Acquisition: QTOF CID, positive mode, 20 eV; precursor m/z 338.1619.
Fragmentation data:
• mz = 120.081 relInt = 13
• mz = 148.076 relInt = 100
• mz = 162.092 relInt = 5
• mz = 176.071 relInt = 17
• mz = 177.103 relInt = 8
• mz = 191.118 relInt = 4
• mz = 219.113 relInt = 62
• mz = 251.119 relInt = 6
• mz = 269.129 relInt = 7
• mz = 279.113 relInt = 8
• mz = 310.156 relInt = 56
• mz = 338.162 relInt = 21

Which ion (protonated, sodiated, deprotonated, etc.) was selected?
[M+H]+
Based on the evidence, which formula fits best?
C18H19N5O2
2D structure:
CNC(=O)c1ccc(CN(C)C(=O)Cn2nnc3ccccc32)cc1
